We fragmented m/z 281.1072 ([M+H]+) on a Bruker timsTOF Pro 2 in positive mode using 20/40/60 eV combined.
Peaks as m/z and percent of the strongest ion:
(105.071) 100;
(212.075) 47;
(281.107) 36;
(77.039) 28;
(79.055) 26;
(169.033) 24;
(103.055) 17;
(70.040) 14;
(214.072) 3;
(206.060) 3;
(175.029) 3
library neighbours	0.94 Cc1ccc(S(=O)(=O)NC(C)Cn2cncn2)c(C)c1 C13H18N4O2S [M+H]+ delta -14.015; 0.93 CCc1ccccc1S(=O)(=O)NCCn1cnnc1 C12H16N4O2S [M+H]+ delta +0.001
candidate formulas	C12H16N4O2S (+1.9 ppm), C7H11F3N8O (-3.1 ppm), C9H14F6N2O (-4.0 ppm), C8H16N4O7 (-7.1 ppm); 28 CHNOPSFCl formulas within 10 ppm
formula	C12H16N4O2S
fragments	212.075 C10H14NO2S+; 105.071 C8H9+; 77.039 C6H5+
smiles	Cc1ccc(S(=O)(=O)NCCn2cncn2)c(C)c1
